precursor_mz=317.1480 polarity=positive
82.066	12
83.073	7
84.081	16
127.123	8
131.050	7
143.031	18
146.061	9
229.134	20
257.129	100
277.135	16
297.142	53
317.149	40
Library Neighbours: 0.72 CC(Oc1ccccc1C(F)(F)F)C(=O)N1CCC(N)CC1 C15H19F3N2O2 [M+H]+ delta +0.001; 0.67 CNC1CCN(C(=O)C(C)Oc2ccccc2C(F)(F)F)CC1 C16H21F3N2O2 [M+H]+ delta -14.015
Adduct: [M+H]+
Formula: C15H19F3N2O2
Fragments: 297.142 C15H19F2N2O2+, 277.135 C15H18FN2O2+, 257.129 C15H17N2O2+, 84.081 C5H10N+, 82.066 C5H8N+
Neutral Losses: FH (hydrogen fluoride) to 297.142
Smiles: c1cccc(OC(C)C(=O)N2CCC(CN)C2)c1C(F)(F)F
Name: 1-[3-(aminomethyl)pyrrolidin-1-yl]-2-[2-(trifluoromethyl)phenoxy]propan-1-one
Instrument: Bruker timsTOF Pro 2
Collision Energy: stepped 20/40/60 eV
Ccs: 164.9
